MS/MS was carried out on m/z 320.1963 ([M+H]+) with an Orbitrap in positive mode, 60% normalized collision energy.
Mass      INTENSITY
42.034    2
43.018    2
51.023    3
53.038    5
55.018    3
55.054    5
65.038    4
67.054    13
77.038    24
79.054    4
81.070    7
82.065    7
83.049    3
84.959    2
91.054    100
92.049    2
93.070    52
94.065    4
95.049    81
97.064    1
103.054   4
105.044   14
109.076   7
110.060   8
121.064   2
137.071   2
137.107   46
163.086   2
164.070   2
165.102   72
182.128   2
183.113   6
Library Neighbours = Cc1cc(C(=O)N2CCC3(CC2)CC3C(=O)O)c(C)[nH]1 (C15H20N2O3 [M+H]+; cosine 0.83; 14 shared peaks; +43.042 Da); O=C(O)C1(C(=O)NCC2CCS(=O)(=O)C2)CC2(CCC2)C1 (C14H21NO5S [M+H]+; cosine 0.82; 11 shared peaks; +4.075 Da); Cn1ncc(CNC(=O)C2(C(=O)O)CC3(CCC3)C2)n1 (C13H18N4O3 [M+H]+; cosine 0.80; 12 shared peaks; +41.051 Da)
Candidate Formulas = C11H26N7O2P (+1.5 ppm), C17H25N3O3 (-1.8 ppm), C12H25F4N3O2 (+2.3 ppm), C10H25N9OS (-3.9 ppm); 8 CHNOPSFCl formulas within 5 ppm
Formula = C17H25N3O3
Smiles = CCc1n[nH]c(=O)c(CNC(=O)C2CC23CCOCC3)c1CC
